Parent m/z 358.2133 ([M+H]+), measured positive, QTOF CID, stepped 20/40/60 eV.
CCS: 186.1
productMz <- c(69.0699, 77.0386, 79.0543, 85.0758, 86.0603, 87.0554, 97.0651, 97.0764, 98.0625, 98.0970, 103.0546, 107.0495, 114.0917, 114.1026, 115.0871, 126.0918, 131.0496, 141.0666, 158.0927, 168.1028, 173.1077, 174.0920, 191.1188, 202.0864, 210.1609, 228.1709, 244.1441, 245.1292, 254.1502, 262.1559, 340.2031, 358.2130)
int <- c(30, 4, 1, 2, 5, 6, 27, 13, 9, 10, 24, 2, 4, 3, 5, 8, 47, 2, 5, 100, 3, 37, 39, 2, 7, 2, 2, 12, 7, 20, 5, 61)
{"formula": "C20H27N3O3", "smiles": "O=C1CC(c2ccccc2)N(C(=O)CCNC(=O)C2CCCC2)CCN1"}
